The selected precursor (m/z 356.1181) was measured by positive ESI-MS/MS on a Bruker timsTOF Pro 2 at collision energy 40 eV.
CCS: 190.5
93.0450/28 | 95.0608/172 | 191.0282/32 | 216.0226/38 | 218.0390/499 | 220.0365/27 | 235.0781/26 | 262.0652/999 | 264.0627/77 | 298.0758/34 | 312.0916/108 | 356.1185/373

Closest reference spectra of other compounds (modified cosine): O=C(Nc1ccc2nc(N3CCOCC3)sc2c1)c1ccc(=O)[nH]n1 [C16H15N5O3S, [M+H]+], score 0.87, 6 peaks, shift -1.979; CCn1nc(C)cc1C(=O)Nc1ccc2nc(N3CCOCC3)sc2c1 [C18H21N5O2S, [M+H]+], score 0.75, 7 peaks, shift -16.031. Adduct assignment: [M+H]+. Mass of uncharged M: 355.1103. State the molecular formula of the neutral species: C17H17N5O2S. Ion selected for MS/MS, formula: C17H18N5O2S+. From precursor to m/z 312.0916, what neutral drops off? C2H4O. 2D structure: O1CCN(c2nc3ccc(NC(=O)c4cnc(C)cn4)cc3s2)CC1.
